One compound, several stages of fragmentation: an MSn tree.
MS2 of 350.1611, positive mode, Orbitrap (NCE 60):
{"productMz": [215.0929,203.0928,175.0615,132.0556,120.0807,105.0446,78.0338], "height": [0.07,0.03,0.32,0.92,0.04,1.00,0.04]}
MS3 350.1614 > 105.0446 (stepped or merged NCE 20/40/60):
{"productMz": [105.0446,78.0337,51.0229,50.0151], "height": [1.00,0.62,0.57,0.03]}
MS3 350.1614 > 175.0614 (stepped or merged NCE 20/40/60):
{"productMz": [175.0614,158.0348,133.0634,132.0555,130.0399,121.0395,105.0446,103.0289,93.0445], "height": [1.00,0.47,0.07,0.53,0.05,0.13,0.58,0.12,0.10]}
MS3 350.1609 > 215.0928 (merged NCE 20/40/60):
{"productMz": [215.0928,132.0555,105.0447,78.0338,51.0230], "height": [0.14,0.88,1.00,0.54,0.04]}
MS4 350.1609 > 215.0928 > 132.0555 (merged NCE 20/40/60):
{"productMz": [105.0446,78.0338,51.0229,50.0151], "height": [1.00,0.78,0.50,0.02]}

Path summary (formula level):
C19H20N5O2+ -(C11H13NO)-> C8H7N4O+
C19H20N5O2+ -(C8H9NO)-> C11H11N4O+ -(C4H5NO)-> C7H6N3+
What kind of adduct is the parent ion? [M+H]+. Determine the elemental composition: C19H19N5O2. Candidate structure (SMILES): Cc1ccccc1NC(=O)Cn1nc(-c2cccnc2)n(C2CC2)c1=O.
